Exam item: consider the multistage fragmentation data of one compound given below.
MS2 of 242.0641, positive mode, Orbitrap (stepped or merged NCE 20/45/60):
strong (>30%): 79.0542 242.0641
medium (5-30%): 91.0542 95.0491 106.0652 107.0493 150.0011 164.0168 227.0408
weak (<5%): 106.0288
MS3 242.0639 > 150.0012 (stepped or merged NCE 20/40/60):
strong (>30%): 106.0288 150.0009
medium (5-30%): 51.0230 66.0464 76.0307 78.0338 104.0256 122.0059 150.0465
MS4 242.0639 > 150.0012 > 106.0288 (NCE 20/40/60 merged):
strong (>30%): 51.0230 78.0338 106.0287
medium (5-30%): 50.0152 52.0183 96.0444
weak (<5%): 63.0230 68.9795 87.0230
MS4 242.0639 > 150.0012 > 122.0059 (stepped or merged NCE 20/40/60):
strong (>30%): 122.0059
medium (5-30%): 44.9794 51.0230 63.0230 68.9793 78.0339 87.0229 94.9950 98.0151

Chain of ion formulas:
C14H12NOS+ -(C7H8)-> C7H4NOS+ -(CS)-> C6H4NO+
C14H12NOS+ -(C7H8)-> C7H4NOS+ -(CO)-> C6H4NS+
ADDUCT: [M+H]+
FORMULA: C14H11NOS
CLASS: Organoheterocyclic compounds / Benzothiazoles
SMILES: Cc1ccc(-n2sc3ccccc3c2=O)cc1
NAME: PBIT
